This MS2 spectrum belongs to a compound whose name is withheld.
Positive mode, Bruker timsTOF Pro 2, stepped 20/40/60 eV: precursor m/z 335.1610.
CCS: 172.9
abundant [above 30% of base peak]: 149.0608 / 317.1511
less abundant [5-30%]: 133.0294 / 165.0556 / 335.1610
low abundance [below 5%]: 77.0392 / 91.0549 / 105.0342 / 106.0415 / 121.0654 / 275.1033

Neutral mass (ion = [M+H]+): 335.1610 - 1.0073 = 334.1537 Da.
Within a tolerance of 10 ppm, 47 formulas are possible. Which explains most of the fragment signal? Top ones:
C17H22N2O5 +2.5 ppm, 100%
C11H23N6O4P +5.6 ppm, 92%
C8H21F3N8OS +7.8 ppm, 94%
Fragment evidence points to C17H22N2O5; deviation +2.5 ppm, 8 rings plus double bonds.
Peak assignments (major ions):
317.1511 C17H21N2O4+, loss of water (H2O)
165.0556 C9H9O3+, loss of C8H14N2O2
149.0608 C9H9O2+, loss of C8H14N2O3
133.0294 C8H5O2+, loss of C9H18N2O3
105.0342 C7H5O+, loss of C10H18N2O4; benzoyl
91.0549 C7H7+, loss of C10H16N2O5; benzyl/tropylium
77.0392 C6H5+, loss of C11H18N2O5; phenyl
Candidate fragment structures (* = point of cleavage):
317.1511 *C(=O)c1cc(CNC(=O)C2CC(=O)N(C(C)C)C2)ccc1OC
165.0556 *Cc1ccc(OC)c(C(=O)O)c1
149.0608 *Cc1ccc(OC)c(C(*)=O)c1
105.0342 *c1ccc(OC)c(*)c1
The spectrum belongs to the C17H22N2O5 compound C(NC(=O)C1CC(=O)N(C(C)C)C1)c1ccc(OC)c(C(=O)O)c1.
